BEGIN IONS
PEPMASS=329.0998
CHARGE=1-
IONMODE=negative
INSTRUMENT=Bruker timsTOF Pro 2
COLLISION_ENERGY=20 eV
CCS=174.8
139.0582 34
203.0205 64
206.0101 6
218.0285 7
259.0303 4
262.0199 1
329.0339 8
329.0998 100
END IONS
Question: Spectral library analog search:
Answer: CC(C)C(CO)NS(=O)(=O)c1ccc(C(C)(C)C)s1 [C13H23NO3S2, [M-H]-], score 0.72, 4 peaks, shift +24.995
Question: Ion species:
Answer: [M-H]-
Question: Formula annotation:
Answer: C14H22N2O3S2
Question: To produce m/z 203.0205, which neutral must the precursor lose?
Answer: C6H10N2O
Question: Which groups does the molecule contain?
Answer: amide; sulfonamide; pyrrolidine; thiophene
Question: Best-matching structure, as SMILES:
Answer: CNC(=O)C1CCN(S(=O)(=O)c2ccc(C(C)(C)C)s2)C1
